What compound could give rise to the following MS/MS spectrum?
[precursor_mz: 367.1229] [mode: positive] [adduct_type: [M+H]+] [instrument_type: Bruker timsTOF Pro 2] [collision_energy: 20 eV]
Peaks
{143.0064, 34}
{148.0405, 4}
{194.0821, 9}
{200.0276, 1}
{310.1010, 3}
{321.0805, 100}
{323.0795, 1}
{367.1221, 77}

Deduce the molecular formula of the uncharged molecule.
C18H20ClFN2O3
Notes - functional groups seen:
ester, amide, benzene ring, aryl fluoride, aryl chloride
Report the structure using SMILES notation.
CCOC(=O)c1[nH]c(C)c(C(=O)N(C)Cc2c(F)cccc2Cl)c1C
